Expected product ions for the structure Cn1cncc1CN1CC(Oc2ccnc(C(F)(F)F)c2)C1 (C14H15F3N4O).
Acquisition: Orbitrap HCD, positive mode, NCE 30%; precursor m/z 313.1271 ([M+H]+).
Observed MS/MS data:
strong (>30%): 95.0601 [C5H7N2+]
medium (5-30%): 83.0601 [C4H7N2+] 150.1024 [C8H12N3+]
weak (<5%): 231.0741 [C10H10F3N2O+] 313.1265 [C14H16F3N4O+]
